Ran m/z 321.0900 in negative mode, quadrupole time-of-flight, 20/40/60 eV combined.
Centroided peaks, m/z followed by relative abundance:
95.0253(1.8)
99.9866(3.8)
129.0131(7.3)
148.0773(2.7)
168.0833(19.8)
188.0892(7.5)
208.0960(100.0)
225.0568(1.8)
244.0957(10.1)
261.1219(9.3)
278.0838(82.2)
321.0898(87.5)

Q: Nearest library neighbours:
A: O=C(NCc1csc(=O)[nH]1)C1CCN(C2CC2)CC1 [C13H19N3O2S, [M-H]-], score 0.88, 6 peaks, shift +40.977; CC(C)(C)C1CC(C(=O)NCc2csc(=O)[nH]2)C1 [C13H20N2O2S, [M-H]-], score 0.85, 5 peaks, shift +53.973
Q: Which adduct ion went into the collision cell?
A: [M-H]-
Q: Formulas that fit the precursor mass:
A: C9H21Cl2FN4O3 (-0.6 ppm), C13H17F3N2O2S (+3.1 ppm), C14H20ClFO5 (-3.3 ppm); 68 CHNOPSFCl formulas within 10 ppm
Q: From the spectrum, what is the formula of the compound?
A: C13H17F3N2O2S
Q: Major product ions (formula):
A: 208.0960 C9H13F3NO-, 188.0892 C9H12F2NO-, 168.0833 C9H11FNO-, 129.0131 C4H5N2OS-, 99.9866 C3H2NOS-
Q: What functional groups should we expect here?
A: amide; thiazole; trifluoromethyl
Q: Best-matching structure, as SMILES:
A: O=C(CC1CCC(C(F)(F)F)CC1)NCc1csc(=O)[nH]1
